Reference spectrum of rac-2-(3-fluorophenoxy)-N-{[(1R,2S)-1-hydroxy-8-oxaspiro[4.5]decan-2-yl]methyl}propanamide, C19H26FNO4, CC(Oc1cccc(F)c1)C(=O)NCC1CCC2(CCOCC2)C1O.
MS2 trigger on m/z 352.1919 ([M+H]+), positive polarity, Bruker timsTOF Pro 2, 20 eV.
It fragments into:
# large
151.1125 334.1817 352.1910
# medium
107.0858 121.1017 133.1014 139.0555 168.1388 184.0778 196.0766 304.1713
# small
109.1009 290.1547 316.1710
